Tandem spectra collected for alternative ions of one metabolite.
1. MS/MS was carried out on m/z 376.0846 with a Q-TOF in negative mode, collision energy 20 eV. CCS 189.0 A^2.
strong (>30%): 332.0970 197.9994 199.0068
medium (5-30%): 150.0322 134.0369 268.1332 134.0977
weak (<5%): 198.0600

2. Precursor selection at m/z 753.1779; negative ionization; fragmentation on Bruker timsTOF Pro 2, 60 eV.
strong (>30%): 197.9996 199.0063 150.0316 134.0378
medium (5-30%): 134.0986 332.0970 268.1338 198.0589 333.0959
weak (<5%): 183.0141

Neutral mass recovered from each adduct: 377.0919 from 376.0846 as [M-H]-, 377.0926 from 753.1779 as [2M-H]-.
1. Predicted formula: C18H19NO6S
2. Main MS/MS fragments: from the [2M-H]- precursor, 332.0970 C17H18NO4S-, 199.0063 C8H7O4S-, 150.0316 C8H6O3-, 134.0986 C9H12N-, 134.0378 C8H6O2-
3. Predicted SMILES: Cc1cc(C)cc(N(C)S(=O)(=O)c2cc3c(c(C(=O)O)c2)OCCO3)c1
